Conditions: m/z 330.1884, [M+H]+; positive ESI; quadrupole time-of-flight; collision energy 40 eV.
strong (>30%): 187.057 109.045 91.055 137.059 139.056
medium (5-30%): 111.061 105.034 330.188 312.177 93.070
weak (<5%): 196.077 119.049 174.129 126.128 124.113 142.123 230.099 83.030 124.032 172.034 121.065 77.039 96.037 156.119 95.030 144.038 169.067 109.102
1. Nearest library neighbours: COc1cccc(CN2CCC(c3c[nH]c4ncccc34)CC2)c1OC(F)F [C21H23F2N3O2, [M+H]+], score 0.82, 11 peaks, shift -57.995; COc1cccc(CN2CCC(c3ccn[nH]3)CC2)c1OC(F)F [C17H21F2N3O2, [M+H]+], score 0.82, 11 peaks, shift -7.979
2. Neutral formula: C17H25F2NO3
3. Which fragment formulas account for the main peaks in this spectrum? 187.057 C9H9F2O2+, 139.056 C8H8FO+, 137.059 C8H9O2+, 109.045 C7H6F+, 91.055 C7H7+
4. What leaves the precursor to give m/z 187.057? C8H17NO
5. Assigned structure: COc1cccc(CN2CCC(O)CC(C)(C)C2)c1OC(F)F
6. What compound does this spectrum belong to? 1-{[2-(difluoromethoxy)-3-methoxyphenyl]methyl}-6,6-dimethylazepan-4-ol
